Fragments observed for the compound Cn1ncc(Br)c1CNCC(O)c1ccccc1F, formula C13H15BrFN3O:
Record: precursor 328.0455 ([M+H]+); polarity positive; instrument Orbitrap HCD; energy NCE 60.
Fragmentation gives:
1) 67.0415   0.081
2) 93.0446   0.071 = C5H5N2+
3) 94.0524   0.039 = C5H6N2+
4) 122.0600   0.029
5) 131.9443   0.029
6) 172.9710   1.000 = C5H6BrN2+
